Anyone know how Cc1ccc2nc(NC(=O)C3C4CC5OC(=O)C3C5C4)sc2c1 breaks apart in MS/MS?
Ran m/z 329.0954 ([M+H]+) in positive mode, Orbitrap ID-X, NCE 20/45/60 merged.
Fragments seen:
- 30-100%: 93.0697 [C7H9+] 165.0480 [C8H9N2S+] 329.0959 [C17H17N2O3S+]
- 5-30%: 91.0541 [C7H7+] 95.0490 [C6H7O+] 245.0382 [C12H9N2O2S+]
- 0-5%: 105.0446 263.0486
